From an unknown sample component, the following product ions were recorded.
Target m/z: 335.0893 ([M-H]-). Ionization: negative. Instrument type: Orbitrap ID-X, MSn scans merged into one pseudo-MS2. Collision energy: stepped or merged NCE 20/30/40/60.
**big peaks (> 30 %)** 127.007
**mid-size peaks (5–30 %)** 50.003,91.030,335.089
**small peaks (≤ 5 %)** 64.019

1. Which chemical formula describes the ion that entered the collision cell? C13H15ClF3N4O-
2. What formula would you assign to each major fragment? 127.007 C5H4ClN2-; 91.030 C5H3N2-; 64.019 C4H2N-; 50.003 C3N-
3. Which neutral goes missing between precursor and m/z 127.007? C8H11F3N2O
4. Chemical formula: C13H16ClF3N4O
5. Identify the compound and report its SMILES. O=C(NCC1CCN(CC(F)(F)F)C1)Nc1cncc(Cl)c1
